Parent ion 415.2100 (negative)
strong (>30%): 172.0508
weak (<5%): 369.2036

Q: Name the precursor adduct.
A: [M+HCOO]-
Q: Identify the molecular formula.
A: C19H26N6O2
Q: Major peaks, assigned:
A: 172.0508 C9H6N3O-
Q: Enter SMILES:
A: CCN1CCN(C2CCN(C(=O)Nc3ccc(C)c4cn[nH]c34)CC2)C1=O
Q: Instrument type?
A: Orbitrap ID-X
Q: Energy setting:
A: NCE 20
